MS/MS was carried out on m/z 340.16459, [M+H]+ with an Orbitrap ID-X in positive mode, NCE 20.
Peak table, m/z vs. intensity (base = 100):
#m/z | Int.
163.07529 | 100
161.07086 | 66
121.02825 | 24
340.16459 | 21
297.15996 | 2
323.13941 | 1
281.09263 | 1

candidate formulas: C19H24ClF2N (+2.3 ppm), C19H21N3O3 (-2.9 ppm), C17H20F3N3O (+4.3 ppm); 22 CHNOPSFCl formulas within 5 ppm
formula: C19H21N3O3
fragments: 163.07529 C10H11O2+; 161.07086 C9H9N2O+; 121.02825 C7H5O2+
smiles: CC(C)Oc1ccc(C(=O)NCc2cc(-c3ccco3)n(C)n2)cc1
